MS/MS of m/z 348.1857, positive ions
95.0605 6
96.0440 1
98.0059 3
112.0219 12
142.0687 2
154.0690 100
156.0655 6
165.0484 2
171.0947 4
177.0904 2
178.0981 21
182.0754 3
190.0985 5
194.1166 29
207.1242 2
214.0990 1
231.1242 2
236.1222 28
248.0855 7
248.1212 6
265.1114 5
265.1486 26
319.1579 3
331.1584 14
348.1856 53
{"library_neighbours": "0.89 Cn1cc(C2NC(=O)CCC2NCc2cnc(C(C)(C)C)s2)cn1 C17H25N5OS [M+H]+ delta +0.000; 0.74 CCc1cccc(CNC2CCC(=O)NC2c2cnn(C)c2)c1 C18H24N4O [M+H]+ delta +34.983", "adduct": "[M+H]+", "formula": "C17H25N5OS", "fragments": "236.1222 C12H18N3S+; 194.1166 C9H14N4O+; 154.0690 C8H12NS+", "smiles": "CC(C)Cc1ncc(CNC2CCC(=O)NC2c2cnn(C)c2)s1", "instrument": "Bruker timsTOF Pro 2", "collision_energy": "20 eV", "ccs": "186.0"}
